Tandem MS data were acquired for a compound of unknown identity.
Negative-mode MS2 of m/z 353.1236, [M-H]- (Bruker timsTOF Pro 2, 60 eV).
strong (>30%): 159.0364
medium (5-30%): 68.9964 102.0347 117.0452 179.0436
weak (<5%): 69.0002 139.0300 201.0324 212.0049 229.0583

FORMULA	C16H17F3N4O2
SMILES	O=C(NCC1CCCO1)Nc1cnn(-c2ccccc2)c1C(F)(F)F
